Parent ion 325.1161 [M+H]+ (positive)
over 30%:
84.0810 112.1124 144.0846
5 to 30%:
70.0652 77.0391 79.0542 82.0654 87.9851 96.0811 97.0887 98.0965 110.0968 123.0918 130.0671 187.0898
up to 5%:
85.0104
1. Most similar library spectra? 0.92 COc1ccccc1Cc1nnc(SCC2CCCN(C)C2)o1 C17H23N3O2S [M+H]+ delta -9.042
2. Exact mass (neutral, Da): 324.1079
3. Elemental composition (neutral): C14H20N4OS2
4. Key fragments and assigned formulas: 144.0846 C7H14NS+, 112.1124 C7H14N+, 110.0968 C7H12N+, 97.0887 C6H11N+, 84.0810 C5H10N+
5. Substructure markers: 84.0810 = tetrahydropyridinium (piperidine type)
6. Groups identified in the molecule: tertiary amine; thioether; piperidine; thiazole
7. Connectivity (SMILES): Cc1nc(C)c(-c2nnc(SCC3CCCN(C)C3)o2)s1
8. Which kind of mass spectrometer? Bruker timsTOF Pro 2
9. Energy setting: 60 eV
10. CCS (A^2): 178.6
